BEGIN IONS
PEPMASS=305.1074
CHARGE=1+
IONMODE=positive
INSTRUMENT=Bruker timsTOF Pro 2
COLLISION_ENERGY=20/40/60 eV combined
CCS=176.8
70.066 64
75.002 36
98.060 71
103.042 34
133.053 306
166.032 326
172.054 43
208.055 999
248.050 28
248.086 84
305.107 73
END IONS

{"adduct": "[M+H]+", "neutral_mass": "304.0994", "precursor_ion": "C14H17N4O2S+", "fragments": "208.055 C9H10N3OS+, 98.060 C5H8NO+, 70.066 C4H8N+", "formula": "C14H16N4O2S", "rdbe": "9", "groups": "amide, methoxy, secondary amine, benzene ring", "smiles": "COc1ccc(-c2nsc(NC(=O)CNC3CC3)n2)cc1"}
